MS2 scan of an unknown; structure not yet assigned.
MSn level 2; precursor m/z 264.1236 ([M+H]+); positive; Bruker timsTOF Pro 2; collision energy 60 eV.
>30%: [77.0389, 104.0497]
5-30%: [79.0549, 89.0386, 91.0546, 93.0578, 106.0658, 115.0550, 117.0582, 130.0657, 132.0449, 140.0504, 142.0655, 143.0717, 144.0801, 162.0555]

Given [M+H]+, one obtains M = 264.1236 - 1.0073 = 263.1163 Da.
Accurate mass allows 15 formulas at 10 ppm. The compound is C14H17NO4 (+2.1 ppm, 7 rings plus double bonds).
The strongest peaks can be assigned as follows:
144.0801 C10H10N+, loss of C4H8O4
142.0655 C10H8N+, loss of C4H10O4
132.0449 C8H6NO+, loss of C6H12O3
106.0658 C7H8N+, loss of C7H10O4
104.0497 C7H6N+, loss of C7H12O4
93.0578 C6H7N+, loss of C8H11O4
91.0546 C7H7+, loss of C7H11NO4
79.0549 C6H7+, loss of C8H11NO4
77.0389 C6H5+, loss of C8H13NO4; phenyl
Result: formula C14H17NO4, SMILES COC1CC(C(=O)Nc2ccc(C)c(C(=O)O)c2)C1
